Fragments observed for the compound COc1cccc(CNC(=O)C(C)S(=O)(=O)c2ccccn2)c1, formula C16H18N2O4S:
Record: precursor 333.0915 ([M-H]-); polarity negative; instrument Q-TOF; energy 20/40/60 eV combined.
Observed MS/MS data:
94.0309	7
106.0665	8
107.0502	4
141.9971	2
197.0720	3
198.0800	6
213.1035	100
269.1297	23
333.0920	13
Ion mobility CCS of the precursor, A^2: 175.9
